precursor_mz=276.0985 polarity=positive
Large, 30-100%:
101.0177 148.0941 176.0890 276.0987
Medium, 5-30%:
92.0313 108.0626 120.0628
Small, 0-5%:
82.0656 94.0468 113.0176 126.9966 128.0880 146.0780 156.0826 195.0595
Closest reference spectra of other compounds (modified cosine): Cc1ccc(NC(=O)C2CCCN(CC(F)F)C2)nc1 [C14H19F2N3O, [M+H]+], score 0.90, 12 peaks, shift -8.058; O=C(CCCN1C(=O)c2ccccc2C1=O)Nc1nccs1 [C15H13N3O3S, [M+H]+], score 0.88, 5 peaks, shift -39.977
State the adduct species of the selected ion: [M+H]+
Formula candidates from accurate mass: C6H19ClN5O3P (-0.7 ppm), C9H20F2NO2PS (-3.0 ppm), C11H15F2N3OS (+3.0 ppm); 29 CHNOPSFCl formulas within 10 ppm
Suggest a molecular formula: C11H15F2N3OS
Predicted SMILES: O=C(Nc1nccs1)C1CCCN(CC(F)F)C1
Which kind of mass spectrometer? Bruker timsTOF Pro 2
CE: 20/40/60 eV combined
Collision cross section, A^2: 153.2
